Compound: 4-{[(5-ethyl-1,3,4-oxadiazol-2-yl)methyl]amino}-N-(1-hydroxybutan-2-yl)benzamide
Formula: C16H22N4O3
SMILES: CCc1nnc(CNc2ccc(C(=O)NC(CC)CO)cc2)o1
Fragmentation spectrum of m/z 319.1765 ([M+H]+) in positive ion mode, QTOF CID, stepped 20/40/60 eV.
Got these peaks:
mz_array <- c(77.038, 90.034, 104.049, 120.047, 132.041, 132.045, 146.023, 149.069, 175.050, 175.054, 221.125, 230.094)
intensity_array <- c(7, 4, 13, 6, 9, 64, 8, 6, 8, 5, 6, 100)
ion <- c("C6H5+", "C6H4N+", "C7H6N+", "C7H6NO+", NA, "C8H6NO+", NA, NA, "C9H7N2O2+", NA, NA, "C12H12N3O2+")
Ion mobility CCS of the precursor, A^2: 187.4
